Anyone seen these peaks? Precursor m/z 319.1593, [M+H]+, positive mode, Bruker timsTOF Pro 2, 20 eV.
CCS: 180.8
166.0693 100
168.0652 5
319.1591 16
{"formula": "C16H22N4OS", "precursor_ion": "C16H23N4OS+", "fragments": "166.0693 C9H12NS+", "smiles": "CCn1nc(C)cc1C(=O)NC(C)c1nc2c(s1)CCCC2", "name": "1-ethyl-3-methyl-N-[1-(4,5,6,7-tetrahydro-1,3-benzothiazol-2-yl)ethyl]-1H-pyrazole-5-carboxamide"}
